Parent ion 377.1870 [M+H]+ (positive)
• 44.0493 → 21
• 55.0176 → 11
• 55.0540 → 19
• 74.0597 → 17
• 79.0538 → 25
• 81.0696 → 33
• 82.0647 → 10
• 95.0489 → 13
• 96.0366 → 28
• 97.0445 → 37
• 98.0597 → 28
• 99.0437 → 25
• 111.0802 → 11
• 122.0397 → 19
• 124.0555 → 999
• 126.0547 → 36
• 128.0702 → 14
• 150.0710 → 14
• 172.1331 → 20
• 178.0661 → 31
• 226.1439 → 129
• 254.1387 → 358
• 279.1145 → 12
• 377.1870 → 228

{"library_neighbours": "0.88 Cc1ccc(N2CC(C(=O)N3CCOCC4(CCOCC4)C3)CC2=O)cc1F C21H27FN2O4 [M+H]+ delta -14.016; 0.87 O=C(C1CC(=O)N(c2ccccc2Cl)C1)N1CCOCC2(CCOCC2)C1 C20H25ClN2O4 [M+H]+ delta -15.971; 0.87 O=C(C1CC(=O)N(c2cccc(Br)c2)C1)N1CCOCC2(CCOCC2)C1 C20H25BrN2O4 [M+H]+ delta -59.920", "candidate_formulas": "C20H25FN2O4 (-0.3 ppm), C13H25FN8O2S (-2.1 ppm), C13H31ClFN4O3P (-2.4 ppm); 39 CHNOPSFCl formulas within 5 ppm", "formula": "C20H25FN2O4", "smiles": "c1cc(N2CC(C(=O)N3CCOCC4(CCOCC4)C3)CC2=O)ccc1F", "instrument": "Orbitrap ID-X", "collision_energy": "merged NCE 20/30/60"}
